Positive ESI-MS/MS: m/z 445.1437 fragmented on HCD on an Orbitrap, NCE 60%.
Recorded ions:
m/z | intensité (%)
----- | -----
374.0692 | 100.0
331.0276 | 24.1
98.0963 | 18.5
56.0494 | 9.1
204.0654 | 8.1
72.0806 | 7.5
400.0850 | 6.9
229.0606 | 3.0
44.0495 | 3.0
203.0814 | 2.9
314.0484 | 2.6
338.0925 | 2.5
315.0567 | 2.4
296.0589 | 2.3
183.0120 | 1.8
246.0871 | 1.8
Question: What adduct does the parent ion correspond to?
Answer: [M+H]+
Question: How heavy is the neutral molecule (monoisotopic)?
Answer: 444.1364
Question: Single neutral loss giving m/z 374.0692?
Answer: CH10FNO
Question: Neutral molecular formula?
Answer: C22H22ClFN4O3
Question: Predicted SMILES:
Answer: n1(-c2ccc(F)c(Cl)c2)c(N2CCN(CC)CC2)nc2cc(C(=O)OC)ccc2c1=O
